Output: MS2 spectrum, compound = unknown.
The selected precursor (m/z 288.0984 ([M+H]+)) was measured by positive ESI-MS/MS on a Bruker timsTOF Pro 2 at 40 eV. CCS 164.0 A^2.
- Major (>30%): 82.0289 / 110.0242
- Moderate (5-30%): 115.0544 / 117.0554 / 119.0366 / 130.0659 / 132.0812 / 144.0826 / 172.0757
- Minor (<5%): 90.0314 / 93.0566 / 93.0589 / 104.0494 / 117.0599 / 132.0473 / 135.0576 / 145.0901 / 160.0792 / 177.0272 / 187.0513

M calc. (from [M+H]+): 288.0984 - 1.0073 = 287.0911 Da
Mass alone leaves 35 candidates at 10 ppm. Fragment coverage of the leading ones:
C14H13N3O4 +1.8 ppm, 99%
C12H18NO5P -4.0 ppm, 99%
C8H14N7O3P +5.4 ppm, 99%
Equal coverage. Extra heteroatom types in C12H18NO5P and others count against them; C14H13N3O4 stands (+1.8 ppm, RDBE 10).
Annotated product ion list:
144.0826 C10H10N+, loss of C4H4N2O4
132.0812 C9H10N+, loss of C5H4N2O4
130.0659 C9H8N+, loss of C5H6N2O4
110.0242 C5H4NO2+, loss of C9H10N2O2
82.0289 C4H4NO+, loss of C10H10N2O3
For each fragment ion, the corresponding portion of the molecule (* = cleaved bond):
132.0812 *c1cccc2c1CCCN2*
130.0659 *c1cccc2c1CCCN2*
110.0242 *C(=O)c1cc(C)no1
82.0289 *c1cc(C)no1
Structure: C1Cc2c(cccc2[N+](=O)[O-])N(C(=O)c2cc(C)no2)C1 (C14H13N3O4).
